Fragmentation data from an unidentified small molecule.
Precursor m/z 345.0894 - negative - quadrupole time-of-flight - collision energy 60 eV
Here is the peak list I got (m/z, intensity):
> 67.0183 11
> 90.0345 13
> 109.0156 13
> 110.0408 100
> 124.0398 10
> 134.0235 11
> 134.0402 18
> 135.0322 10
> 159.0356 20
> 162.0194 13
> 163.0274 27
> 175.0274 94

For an [M-H]- ion, the uncharged species has mass 345.0894 + 1.0073 = 346.0967 Da.
Accurate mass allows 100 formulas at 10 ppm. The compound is C17H15FN2O5 (+0.5 ppm, 11 rings plus double bonds).
Interpretation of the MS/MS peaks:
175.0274 C9H5NO3-, loss of C8H9FNO2
163.0274 C8H5NO3-, loss of C9H9FNO2
159.0356 C9H4FN2-, loss of C8H10O5
134.0402 C8H5FN-, loss of C9H9NO5
110.0408 C6H5FN-, loss of C11H9NO5
Product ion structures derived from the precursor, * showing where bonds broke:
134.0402 *CCN(*)c1ccccc1F
110.0408 *N(*)c1ccccc1F
Taken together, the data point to C1(N(C)C(=O)c2ccc(C(=O)O)o2)CCN(c2ccccc2F)C1=O (C17H15FN2O5).
